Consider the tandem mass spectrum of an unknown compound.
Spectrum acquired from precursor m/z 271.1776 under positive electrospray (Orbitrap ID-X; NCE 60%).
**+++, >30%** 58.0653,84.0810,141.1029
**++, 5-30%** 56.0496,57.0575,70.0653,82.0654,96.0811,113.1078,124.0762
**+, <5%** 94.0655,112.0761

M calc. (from [M+H]+): 271.1776 - 1.0073 = 270.1703 Da
With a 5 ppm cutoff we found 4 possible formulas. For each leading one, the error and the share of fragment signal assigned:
C9H23FN4O4 0.0 ppm, 16%
C12H22N4O3 +4.2 ppm, 100%
C10H19FN8 -5.0 ppm, 56%
C10H24F2N4S +5.0 ppm, 51%
m/z 141.1029 unexplained by C10H19FN8; explained by C12H22N4O3 as C7H13N2O+.
Top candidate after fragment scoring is C12H22N4O3 at +4.2 ppm with RDBE 4.
Proposed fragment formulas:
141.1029 C7H13N2O+, loss of C5H10N2O2
124.0762 C7H10NO+, loss of C5H13N3O2
113.1078 C6H13N2+, loss of C6H10N2O3
84.0810 C5H10N+, loss of C7H13N3O3
58.0653 C3H8N+, loss of C9H15N3O3
Matched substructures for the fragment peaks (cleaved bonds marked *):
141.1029 *C(C)N(C)C1CCNC1=O
58.0653 *NC(C)C
Solution: 1-{2-[methyl(2-oxopyrrolidin-3-yl)amino]propanoyl}-3-(propan-2-yl)urea (C12H22N4O3), SMILES CC(C)NC(=O)NC(=O)C(C)N(C)C1CCNC1=O.
